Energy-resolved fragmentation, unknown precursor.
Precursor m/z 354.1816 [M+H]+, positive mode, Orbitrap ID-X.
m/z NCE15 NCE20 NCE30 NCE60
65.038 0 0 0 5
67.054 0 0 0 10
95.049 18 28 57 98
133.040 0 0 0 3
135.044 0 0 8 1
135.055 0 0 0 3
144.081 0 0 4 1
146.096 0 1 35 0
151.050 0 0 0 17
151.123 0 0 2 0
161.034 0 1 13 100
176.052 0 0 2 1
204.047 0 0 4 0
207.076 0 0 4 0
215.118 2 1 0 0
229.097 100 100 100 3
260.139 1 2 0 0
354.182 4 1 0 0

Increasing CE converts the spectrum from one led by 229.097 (C13H13N2O2+) to one led by 161.034 (C8H5N2O2+).
Interpreted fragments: 229.097 C13H13N2O2+, 161.034 C8H5N2O2+, 95.049 C6H7O+, 67.054 C5H7+
What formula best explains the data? C20H23N3O3
Structure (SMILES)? Cc1ccoc1CN(C)C(=O)c1ccc2c(c1)[nH]c(=O)n2C1CCCC1
